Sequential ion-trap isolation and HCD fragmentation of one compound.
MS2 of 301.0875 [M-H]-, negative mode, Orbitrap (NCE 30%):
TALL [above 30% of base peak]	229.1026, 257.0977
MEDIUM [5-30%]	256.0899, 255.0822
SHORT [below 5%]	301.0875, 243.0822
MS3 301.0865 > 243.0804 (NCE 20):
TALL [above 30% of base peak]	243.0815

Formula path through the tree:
C20H13O3- -(C2H2O2)-> C18H11O-
State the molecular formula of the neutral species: C20H14O3. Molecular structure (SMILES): O=C(O)c1ccccc1C(=O)c1ccc2c3c(cccc13)CC2.
